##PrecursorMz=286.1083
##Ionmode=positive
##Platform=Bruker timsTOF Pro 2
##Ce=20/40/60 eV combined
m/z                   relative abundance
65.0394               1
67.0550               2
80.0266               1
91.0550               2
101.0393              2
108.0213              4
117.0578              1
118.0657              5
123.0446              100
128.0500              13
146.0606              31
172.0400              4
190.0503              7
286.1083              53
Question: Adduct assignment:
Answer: [M+H]+
Question: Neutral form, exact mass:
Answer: 285.1001
Question: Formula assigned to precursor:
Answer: C16H16NO4+
Question: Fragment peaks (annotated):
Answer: 190.0503 C10H8NO3+, 146.0606 C9H8NO+, 128.0500 C9H6N+, 123.0446 C7H7O2+, 118.0657 C8H8N+
Question: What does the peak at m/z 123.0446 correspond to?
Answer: C7H7O2+
Question: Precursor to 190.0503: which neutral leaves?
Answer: C6H8O
Question: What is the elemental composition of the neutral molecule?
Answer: C16H15NO4
Question: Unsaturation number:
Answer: 10
Question: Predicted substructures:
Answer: carboxylic acid; amide; benzene ring; furan
Question: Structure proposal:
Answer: CCc1ccc(C(=O)N2CCc3cc(C(=O)O)ccc32)o1
